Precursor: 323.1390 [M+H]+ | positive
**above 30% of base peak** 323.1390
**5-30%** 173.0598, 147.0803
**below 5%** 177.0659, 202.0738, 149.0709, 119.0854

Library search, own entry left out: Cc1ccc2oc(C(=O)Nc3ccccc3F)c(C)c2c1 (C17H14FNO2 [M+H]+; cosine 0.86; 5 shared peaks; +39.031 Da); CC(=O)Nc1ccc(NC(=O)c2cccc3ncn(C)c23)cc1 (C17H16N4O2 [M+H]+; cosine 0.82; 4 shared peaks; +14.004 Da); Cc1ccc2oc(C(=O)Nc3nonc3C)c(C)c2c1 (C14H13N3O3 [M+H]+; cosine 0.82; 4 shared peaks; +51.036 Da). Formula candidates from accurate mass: C19H18N2O3 (-0.1 ppm), C17H20F2N2S (+0.6 ppm), C12H23F4O3P (-1.2 ppm), C13H23ClF4O2 (-1.7 ppm), C14H21F3N2OS (-2.9 ppm); 23 CHNOPSFCl formulas within 5 ppm. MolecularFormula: C19H18N2O3. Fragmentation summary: 173.0598 C11H9O2+, 147.0803 C10H11O+. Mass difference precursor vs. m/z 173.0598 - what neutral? C8H10N2O. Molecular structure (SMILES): CC(=O)Nc1ccc(NC(=O)c2oc3ccc(C)cc3c2C)cc1. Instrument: Orbitrap ID-X. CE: 20% (normalized).
